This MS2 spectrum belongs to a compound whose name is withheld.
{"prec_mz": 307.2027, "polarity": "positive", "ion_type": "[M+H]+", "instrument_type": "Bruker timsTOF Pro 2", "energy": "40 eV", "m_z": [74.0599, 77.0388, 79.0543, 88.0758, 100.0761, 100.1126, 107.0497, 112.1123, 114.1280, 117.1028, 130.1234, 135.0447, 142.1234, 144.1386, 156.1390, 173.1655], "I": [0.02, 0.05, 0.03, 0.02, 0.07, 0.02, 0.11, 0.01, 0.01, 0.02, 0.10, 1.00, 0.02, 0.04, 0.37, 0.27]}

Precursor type [M+H]+; M(neutral) = 307.2027 - 1.0073 = 306.1954 Da.
15 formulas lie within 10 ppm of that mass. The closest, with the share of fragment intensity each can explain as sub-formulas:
C10H26N8OS +1.3 ppm, 46%
C17H26N2O3 +3.5 ppm, 99%
C11H27N6O2P +6.9 ppm, 46%
C12H24F2N6O -8.3 ppm, 46%
C10H23FN8O2 +8.6 ppm, 46%
Assigned: C17H26N2O3; ppm error +3.5; rings + double bonds 6.
Major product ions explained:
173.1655 C9H21N2O+, loss of C8H6O2
156.1390 C9H18NO+, loss of C8H9NO2
135.0447 C8H7O2+, loss of C9H20N2O
130.1234 C7H16NO+, loss of C10H11NO2
107.0497 C7H7O+, loss of C10H20N2O2
100.0761 C5H10NO+, loss of C12H17NO2; methylene-morpholinium
77.0388 C6H5+, loss of C11H22N2O3; phenyl
Note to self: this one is Cc1ccc(O)c(C(=O)NCC2CN(CC(C)C)CCO2)c1, C17H26N2O3.
